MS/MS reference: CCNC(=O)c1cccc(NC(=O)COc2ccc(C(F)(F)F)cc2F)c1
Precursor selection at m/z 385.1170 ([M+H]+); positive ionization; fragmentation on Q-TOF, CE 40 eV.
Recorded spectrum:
340.0606 | 26%
297.0672 | 57%
205.0978 | 100%
193.0276 | 13%
180.0462 | 13%
177.1027 | 66%
177.0667 | 7%
164.0949 | 19%
161.0212 | 31%
160.0398 | 57%
152.0513 | 15%
138.0348 | 6%
134.0605 | 63%
133.0526 | 42%
132.0446 | 16%
106.0650 | 27%
105.0578 | 26%
104.0501 | 11%
93.0576 | 6%
92.0625 | 9%
